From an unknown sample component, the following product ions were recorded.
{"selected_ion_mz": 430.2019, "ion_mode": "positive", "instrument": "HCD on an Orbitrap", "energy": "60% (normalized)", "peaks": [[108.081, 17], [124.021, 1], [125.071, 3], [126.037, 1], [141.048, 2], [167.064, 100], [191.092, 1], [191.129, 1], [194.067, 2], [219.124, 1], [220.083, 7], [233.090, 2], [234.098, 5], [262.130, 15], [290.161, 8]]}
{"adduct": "[M+H]+", "neutral_mass": "429.1947", "precursor_ion": "C20H28N7O2S+", "fragments": "290.161 C14H20N5O2+, 262.130 C12H16N5O2+, 234.098 C10H12N5O2+, 220.083 C9H10N5O2+, 167.064 C8H11N2S+", "formula": "C20H27N7O2S", "rdbe": "11", "groups": "aniline nitrogen; thioether; piperidine; imidazole; pyrimidine", "smiles": "Cc1cc(C)nc(SCCn2c(N3CCC(C)CC3)nc3c2c(=O)[nH]c(=O)n3C)n1"}
